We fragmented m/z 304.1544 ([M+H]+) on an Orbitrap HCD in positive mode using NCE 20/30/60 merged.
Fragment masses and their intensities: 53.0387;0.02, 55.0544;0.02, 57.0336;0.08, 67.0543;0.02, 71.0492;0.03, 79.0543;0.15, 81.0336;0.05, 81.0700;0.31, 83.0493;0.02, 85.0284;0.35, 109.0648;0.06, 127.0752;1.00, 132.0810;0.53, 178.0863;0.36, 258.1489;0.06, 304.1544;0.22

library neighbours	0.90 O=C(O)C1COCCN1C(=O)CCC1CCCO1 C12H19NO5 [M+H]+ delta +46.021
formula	C17H21NO4
fragments	178.0863 C10H12NO2+, 132.0810 C9H10N+, 127.0752 C7H11O2+, 85.0284 C4H5O2+, 81.0700 C6H9+
smiles	O=C(CCC1CCCO1)N1CCc2ccccc2C1C(=O)O
